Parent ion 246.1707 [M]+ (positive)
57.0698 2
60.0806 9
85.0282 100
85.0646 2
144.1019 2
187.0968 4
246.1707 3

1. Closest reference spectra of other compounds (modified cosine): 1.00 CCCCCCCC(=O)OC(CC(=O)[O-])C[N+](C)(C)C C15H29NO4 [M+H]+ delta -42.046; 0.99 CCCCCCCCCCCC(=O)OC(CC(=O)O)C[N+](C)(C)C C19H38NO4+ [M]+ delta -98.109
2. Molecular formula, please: C12H24NO4+
3. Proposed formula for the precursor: C12H24NO4+
4. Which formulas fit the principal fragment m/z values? 187.0968 C9H15O4+; 85.0282 C4H5O2+; 60.0806 C3H10N+
5. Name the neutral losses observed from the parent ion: C3H9N (trimethylamine) to 187.0968
6. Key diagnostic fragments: 85.0282 = acylcarnitine marker, 60.0806 = protonated trimethylamine
7. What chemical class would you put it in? Fatty acid esters
8. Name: Valerylcarnitine
9. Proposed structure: CCCCC(=O)OC(CC(=O)O)C[N+](C)(C)C
10. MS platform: Orbitrap ID-X
11. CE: NCE 30
